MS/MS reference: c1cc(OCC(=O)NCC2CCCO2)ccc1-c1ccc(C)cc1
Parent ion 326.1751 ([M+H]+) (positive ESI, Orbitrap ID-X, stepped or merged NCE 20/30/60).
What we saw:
67.054:22,70.065:15,85.065:53,102.091:23,154.077:18,167.085:16,169.101:20,184.088:19,197.096:59,242.117:23,308.165:31,326.175:100
